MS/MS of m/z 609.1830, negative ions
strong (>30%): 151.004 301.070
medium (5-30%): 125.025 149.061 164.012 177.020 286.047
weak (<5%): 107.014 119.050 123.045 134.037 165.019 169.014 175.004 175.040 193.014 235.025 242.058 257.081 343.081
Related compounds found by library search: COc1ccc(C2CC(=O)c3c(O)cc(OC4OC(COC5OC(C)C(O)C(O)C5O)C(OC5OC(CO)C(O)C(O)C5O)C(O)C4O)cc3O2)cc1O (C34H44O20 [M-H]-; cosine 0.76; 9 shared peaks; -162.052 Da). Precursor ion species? [M-H]-. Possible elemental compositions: C28H34O15 (+0.8 ppm), C33H30F4N2O3S (-1.7 ppm), C31H28Cl2N10 (+4.5 ppm); 450 CHNOPSFCl formulas within 5 ppm. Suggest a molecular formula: C28H34O15. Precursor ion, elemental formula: C28H33O15-. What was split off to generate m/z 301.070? C12H20O9. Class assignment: Flavonoid glycosides. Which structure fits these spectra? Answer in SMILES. COc1cc(C2CC(=O)c3c(O)cc(OC4OC(CO)C(O)C(O)C4OC4OC(C)C(O)C(O)C4O)cc3O2)ccc1O. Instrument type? Orbitrap ID-X. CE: NCE 45.
